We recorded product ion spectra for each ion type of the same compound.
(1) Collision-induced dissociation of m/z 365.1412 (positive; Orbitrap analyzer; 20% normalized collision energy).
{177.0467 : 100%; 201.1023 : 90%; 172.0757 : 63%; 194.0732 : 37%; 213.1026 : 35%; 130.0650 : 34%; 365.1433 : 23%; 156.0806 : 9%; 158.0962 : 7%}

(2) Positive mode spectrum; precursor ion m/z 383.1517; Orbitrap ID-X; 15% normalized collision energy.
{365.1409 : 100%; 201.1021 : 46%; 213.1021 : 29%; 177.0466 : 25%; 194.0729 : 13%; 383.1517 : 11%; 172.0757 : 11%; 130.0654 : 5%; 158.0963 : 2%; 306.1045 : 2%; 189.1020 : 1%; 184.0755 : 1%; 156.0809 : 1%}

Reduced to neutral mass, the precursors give 382.1445 from 365.1412 as [M+H-H2O]+; 382.1444 from 383.1517 as [M+H]+.
1. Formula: C22H23ClN2O2
2. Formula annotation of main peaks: from the [M+H-H2O]+ precursor, 213.1026 C13H13N2O+, 201.1023 C12H13N2O+, 194.0732 C11H13ClN+, 177.0467 C11H10Cl+, 172.0757 C11H10NO+
3. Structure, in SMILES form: C(=O)(CCc1c[nH]c2ccccc12)N1CCC(O)(c2ccc(Cl)cc2)CC1
